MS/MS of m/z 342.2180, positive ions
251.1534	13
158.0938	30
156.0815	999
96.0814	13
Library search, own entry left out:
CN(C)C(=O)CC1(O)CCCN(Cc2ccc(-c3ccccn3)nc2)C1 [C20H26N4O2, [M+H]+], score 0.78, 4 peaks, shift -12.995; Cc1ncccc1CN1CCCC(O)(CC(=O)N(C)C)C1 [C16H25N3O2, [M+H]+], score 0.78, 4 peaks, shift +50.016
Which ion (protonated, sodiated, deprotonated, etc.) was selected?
[M+H]+
Which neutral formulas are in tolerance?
C13H27N9S (-0.8 ppm), C20H27N3O2 (+1.2 ppm), C10H28FN9OS (-4.2 ppm); 28 CHNOPSFCl formulas within 10 ppm
Which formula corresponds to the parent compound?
C20H27N3O2
Peak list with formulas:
156.0815 C11H10N+
Groups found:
amide; alcohol; tertiary amine; benzene ring; pyridine; piperidine
Give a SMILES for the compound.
Cc1ccc2cc(CN3CCCC(O)(CC(=O)N(C)C)C3)ccc2n1
Instrument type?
Bruker timsTOF Pro 2
CE:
40 eV
CCS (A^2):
187.0
